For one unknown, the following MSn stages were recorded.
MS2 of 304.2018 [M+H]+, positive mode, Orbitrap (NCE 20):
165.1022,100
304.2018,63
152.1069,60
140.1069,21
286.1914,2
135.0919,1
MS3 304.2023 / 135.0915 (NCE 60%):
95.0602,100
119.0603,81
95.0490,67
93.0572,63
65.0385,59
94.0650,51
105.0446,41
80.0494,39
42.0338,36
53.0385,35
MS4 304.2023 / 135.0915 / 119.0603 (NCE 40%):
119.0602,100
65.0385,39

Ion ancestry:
C17H26N3O2+, minus C9H15NO2 gives C8H11N2+, minus CH4 gives C7H7N2+
{"formula": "C17H25N3O2", "smiles": "Cn1nccc1C1OCCC1CN1CC2CC3CC2C1C3O"}
